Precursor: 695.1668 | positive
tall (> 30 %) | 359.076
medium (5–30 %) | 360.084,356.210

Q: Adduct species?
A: [2M+Na]+
Q: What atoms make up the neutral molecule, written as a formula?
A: C16H17ClN2O4
Q: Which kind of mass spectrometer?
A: Bruker timsTOF Pro 2
Q: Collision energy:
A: 60 eV
Q: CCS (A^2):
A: 243.2
